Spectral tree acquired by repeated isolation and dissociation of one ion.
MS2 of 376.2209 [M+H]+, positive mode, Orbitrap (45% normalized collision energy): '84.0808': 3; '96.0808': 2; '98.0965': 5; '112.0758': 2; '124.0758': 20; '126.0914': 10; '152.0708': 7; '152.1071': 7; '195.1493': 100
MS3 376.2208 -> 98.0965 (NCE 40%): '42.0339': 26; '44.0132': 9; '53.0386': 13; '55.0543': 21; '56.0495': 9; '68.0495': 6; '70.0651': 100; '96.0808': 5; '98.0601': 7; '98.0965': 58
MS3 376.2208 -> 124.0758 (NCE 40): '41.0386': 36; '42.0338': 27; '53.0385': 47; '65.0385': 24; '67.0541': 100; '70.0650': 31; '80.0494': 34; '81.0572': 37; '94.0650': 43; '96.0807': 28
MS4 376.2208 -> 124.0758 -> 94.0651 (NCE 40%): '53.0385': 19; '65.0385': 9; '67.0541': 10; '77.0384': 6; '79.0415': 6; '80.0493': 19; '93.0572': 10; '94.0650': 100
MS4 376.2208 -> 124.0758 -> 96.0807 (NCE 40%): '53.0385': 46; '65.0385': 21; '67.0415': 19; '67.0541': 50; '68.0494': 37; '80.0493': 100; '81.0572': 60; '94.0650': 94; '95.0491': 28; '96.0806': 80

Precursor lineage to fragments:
C18H29F3N3O2+ -(C12H17F3N2O2)-> C6H12N+
C18H29F3N3O2+ -(C11H19F3N2O)-> C7H10NO+ -(CH2O)-> C6H8N+
C18H29F3N3O2+ -(C11H19F3N2O)-> C7H10NO+ -(CO)-> C6H10N+
{"formula": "C18H28F3N3O2", "smiles": "O=C(NCC1CC1)C1CCCN(CC(=O)N2CCCC(C(F)(F)F)C2)C1"}
